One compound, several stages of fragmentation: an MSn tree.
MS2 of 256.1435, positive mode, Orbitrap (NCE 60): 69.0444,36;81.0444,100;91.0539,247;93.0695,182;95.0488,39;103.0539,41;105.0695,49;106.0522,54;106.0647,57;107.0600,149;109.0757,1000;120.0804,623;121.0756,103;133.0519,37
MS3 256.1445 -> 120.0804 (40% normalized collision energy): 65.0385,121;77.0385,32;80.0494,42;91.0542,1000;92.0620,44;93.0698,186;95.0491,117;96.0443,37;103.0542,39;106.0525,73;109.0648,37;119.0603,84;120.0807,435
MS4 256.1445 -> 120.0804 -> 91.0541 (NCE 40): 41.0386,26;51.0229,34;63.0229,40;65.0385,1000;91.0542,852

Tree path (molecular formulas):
C15H18N3O+ -(C7H8N2O)-> C8H10N+ -(CH3N)-> C7H7+
{"adduct": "[M+H]+", "formula": "C15H17N3O", "smiles": "Cc1ccccc1NC(=O)Cn1ccnc1C1CC1", "name": "2-(2-cyclopropyl-1H-imidazol-1-yl)-N-(2-methylphenyl)acetamide"}
